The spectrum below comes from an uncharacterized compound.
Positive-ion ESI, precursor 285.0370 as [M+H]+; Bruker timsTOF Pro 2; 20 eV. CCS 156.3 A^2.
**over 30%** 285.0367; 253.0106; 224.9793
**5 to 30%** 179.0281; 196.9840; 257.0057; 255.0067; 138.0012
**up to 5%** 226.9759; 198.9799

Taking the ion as [M+H]+, the neutral mass is 285.0370 - 1.0073 = 284.0297 Da.
Within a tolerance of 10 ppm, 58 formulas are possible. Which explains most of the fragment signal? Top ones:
C11H9F5OS +1.0 ppm, 69%
C11H12N2O3S2 +2.8 ppm, 92%
C8H8ClF3N4O2 +3.3 ppm, 76%
C7H8F3N4O3P +3.9 ppm, 76%
C10H14ClFO4S +4.2 ppm, 76%
Final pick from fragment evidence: C11H12N2O3S2, at +2.8 ppm, RDBE 7.
Annotated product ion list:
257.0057 C9H9N2O3S2+, loss of ethylene (C2H4)
253.0106 C10H9N2O2S2+, loss of methanol (CH4O)
224.9793 C8H5N2O2S2+, loss of C3H8O
196.9840 C7H5N2OS2+, loss of C4H8O2
179.0281 C8H7N2OS+, loss of C3H6O2S
Bond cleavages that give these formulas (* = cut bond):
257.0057 *n1c(SCC(=O)OC)nc2ccsc2c1=O
253.0106 *C(=O)CSc1nc2ccsc2c(=O)n1CC
224.9793 *C(=O)CSc1nc2ccsc2c(=O)n1*
179.0281 *c1nc2ccsc2c(=O)n1CC
Note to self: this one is CCn1c(SCC(=O)OC)nc2ccsc2c1=O, C11H12N2O3S2.
